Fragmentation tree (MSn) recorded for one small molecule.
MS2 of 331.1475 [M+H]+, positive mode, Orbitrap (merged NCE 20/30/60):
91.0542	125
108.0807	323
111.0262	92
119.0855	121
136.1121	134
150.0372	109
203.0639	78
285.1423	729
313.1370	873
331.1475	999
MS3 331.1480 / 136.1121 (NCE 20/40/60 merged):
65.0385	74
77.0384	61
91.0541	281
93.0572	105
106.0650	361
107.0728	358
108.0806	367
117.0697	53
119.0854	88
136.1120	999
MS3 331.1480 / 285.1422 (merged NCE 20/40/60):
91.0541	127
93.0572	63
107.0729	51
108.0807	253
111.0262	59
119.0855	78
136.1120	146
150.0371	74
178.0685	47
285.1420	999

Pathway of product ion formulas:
C18H23N2O2S+, minus CH2O2 gives C17H21N2S+
Question: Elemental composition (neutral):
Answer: C18H22N2O2S
Question: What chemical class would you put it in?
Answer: Aniline and substituted anilines
Question: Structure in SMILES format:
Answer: CCCC1CC(C)(c2csc(Nc3ccc(C)cc3)n2)OC1=O
